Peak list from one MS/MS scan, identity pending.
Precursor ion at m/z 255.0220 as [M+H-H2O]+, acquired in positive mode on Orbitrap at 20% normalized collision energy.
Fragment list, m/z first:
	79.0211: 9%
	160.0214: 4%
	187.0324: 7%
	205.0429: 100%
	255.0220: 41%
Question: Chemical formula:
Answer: C13H8N2O3S
Question: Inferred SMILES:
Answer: O=C(O)c1cnc2scc(-c3ccccc3)n2c1=O
